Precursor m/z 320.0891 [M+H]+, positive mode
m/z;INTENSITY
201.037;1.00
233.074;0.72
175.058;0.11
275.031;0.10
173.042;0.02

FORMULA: C15H17N3OS2
GROUPS: amide, benzene ring, thiophene
SMILES: CCNC(=S)NNC(=O)c1csc(C)c1-c1ccccc1
INSTRUMENT: Orbitrap ID-X
COLLISION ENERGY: 20% (normalized)
